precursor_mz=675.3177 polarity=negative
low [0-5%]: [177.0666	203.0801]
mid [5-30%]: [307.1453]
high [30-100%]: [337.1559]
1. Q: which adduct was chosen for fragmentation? [2M-H]-
2. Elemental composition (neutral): C20H22N2O3
3. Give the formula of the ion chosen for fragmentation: C40H43N4O6-
4. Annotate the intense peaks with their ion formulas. 337.1559 C20H21N2O3-, 307.1453 C19H19N2O2-
5. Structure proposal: O=C(NC1CC(CO)(c2ccccc2)C1)c1cc(C2CC2)[nH]c(=O)c1
6. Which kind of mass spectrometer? Bruker timsTOF Pro 2
7. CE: 40 eV
8. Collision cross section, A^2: 264.5
